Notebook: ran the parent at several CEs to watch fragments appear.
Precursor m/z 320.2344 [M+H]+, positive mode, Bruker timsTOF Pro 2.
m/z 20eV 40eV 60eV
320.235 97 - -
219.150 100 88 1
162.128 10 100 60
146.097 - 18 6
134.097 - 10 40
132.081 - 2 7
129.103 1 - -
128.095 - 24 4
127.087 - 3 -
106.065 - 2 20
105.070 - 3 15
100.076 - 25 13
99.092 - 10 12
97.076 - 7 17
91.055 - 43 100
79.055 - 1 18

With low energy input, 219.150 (C13H19N2O+) is the prominent product ion; with high energy input, 91.055 (C7H7+) is.
Peak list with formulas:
219.150 C13H19N2O+, 162.128 C11H16N+, 146.097 C10H12N+, 134.097 C9H12N+, 128.095 C6H12N2O+, 106.065 C7H8N+, 100.076 C5H10NO+, 99.092 C5H11N2+
Composition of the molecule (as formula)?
C18H29N3O2
Best-matching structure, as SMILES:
c1cccc(C(C(=O)N(CC)CC)N2CCN(CCO)CC2)c1
